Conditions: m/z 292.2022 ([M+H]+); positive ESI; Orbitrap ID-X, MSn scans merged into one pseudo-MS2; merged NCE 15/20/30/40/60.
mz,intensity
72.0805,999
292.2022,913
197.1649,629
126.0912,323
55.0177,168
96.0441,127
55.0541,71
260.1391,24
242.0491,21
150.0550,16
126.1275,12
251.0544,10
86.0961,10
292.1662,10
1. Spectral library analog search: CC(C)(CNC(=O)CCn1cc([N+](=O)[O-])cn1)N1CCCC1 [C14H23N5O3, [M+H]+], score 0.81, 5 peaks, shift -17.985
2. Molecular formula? C16H25N3O2
3. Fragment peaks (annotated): 197.1649 C11H21N2O+, 126.0912 C7H12NO+, 96.0441 C5H6NO+, 72.0805 C4H10N+, 55.0541 C4H7+, 55.0177 C3H3O+
4. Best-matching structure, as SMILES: CC(C)(CNC(=O)CCn1ccccc1=O)N1CCCC1
